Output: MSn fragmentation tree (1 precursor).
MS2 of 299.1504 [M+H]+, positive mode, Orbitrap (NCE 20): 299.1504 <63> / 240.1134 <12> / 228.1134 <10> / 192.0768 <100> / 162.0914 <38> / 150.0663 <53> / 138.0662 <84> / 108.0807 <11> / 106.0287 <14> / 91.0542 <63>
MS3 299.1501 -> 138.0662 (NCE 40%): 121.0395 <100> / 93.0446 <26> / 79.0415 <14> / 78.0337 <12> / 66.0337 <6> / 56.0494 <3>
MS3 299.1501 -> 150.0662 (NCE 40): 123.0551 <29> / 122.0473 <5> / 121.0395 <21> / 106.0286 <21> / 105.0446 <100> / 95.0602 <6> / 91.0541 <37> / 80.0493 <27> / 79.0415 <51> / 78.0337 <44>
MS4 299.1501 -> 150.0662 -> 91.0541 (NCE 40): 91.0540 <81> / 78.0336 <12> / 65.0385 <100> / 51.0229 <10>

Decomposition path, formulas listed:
C16H19N4O2+ -(C10H11NO)-> C6H8N3O+
C16H19N4O2+ -(C9H11NO)-> C7H8N3O+ -(HN3O)-> C7H7+
FORMULA: C16H18N4O2
CLASS: Pyridinecarboxylic acids and derivatives
SMILES: O=C(CCNNC(=O)c1ccncc1)NCc1ccccc1
NAME: Nialamide
